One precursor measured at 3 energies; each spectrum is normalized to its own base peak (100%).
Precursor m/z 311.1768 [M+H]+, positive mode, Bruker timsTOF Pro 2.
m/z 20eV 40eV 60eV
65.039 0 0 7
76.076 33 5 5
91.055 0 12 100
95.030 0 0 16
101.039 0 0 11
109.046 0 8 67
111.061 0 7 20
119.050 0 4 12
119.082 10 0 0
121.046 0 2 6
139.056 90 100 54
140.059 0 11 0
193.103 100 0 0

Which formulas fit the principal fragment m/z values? 193.103 C12H14FO+, 139.056 C8H8FO+, 111.061 C7H8F+, 109.046 C7H6F+, 101.039 C8H5+, 95.030 C6H4F+, 76.076 C3H10NO+. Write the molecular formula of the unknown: C16H23FN2O3. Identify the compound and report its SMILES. CC(CO)NC(=O)NC(C)c1ccc(OCC2CC2)c(F)c1.
